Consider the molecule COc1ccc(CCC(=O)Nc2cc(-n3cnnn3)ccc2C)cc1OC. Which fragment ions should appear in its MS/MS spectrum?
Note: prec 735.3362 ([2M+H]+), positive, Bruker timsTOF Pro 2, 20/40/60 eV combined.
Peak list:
137.059:3[C8H9O2+] 148.088:31 151.076:100[C9H11O2+] 162.103:4 193.086:29[C11H13O3+] 368.173:92[C19H22N5O3+]
Collision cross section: 253.8
